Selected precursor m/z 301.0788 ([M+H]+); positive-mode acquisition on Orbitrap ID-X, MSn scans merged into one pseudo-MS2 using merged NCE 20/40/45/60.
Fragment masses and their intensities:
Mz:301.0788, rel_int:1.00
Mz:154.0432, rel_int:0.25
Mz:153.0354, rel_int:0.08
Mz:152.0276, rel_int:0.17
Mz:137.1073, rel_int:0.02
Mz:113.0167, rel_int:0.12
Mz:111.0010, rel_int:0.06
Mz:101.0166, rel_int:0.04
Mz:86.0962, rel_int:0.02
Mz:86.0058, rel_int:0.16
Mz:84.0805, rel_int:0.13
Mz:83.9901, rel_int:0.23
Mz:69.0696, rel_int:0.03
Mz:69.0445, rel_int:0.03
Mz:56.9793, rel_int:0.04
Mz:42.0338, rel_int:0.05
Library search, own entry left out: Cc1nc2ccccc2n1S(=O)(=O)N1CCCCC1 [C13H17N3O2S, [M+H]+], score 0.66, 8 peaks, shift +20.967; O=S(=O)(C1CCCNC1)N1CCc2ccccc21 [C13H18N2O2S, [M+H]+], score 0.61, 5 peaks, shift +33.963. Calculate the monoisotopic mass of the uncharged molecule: 300.0715. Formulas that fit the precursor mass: C11H16N4O2S2 (+0.2 ppm), C9H10F2N8S (-0.7 ppm), C10H12N4O7 (+3.1 ppm), C8H14F2N4O4S (+3.8 ppm), C11H11ClF2N6 (+4.5 ppm); 29 CHNOPSFCl formulas within 5 ppm. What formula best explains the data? C11H16N4O2S2. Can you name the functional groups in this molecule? sulfonamide; piperidine; imidazole. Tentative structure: Cc1nn2c(S(=O)(=O)N3CCCCC3)c(C)nc2s1. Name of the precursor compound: 1-({2,6-DIMETHYLIMIDAZO[2,1-B][1,3,4]THIADIAZOL-5-YL}SULFONYL)PIPERIDINE.
